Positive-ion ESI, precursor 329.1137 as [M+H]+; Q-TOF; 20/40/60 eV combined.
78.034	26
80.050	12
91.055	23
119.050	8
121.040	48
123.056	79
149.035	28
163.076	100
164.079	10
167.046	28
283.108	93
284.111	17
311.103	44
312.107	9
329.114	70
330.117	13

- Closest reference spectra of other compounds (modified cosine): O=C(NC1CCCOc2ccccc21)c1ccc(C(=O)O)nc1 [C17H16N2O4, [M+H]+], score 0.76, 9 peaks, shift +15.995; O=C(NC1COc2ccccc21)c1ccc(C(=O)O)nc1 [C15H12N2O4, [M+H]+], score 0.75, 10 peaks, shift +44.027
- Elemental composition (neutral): C17H16N2O5
- Ion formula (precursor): C17H17N2O5+
- MS2 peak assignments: 283.108 C16H15N2O3+, 163.076 C10H11O2+, 123.056 C6H7N2O+
- SMILES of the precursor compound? CC(NC(=O)c1ccc(C(=O)O)nc1)c1ccc2c(c1)OCCO2
